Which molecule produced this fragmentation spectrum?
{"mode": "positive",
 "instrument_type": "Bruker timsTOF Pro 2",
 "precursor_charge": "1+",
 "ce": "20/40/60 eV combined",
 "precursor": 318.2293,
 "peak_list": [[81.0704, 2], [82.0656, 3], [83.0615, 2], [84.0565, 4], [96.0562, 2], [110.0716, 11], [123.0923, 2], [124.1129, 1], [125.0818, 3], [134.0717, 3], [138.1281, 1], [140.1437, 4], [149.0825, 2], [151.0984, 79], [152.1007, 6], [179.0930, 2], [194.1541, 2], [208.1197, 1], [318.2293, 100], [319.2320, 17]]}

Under [M+H]+, neutral M equals 318.2293 - 1.0073 = 317.2220 Da.
Note: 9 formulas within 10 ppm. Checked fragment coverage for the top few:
C17H27N5O +1.5 ppm, 80%
C14H28FN5O2 -2.1 ppm, 25%
C14H31N5OS -9.2 ppm, 21%
best_formula=C17H27N5O ppm_error=+1.5 rdbe=7
Here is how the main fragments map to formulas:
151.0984 C7H11N4+, loss of C10H17NO
140.1437 C9H18N+, loss of C8H10N4O
134.0717 C7H8N3+, loss of C10H20N2O
125.0818 C5H9N4+, loss of C12H19NO
110.0716 C5H8N3+, loss of C12H20N2O
84.0565 C3H6N3+, loss of C14H22N2O
82.0656 C5H8N+, loss of C12H20N4O
Q: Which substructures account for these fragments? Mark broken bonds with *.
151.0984 *C1Cn2c(C)nnc2CN1C
140.1437 *N1CC=C(C(C)(C)C)CC1
125.0818 *N(C)Cc1nnc(C)n1*
110.0716 *Cc1nnc(C)n1C*
The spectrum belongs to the C17H27N5O compound Cc1nnc2n1CC(C(=O)N1CC=C(C(C)(C)C)CC1)N(C)C2.
